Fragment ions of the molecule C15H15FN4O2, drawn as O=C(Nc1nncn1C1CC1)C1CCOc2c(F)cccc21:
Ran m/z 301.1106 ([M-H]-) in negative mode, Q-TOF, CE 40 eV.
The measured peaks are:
83.0363 30
123.0678 9
124.0337 3
130.0421 10
149.0409 5
151.0567 100
177.0365 14
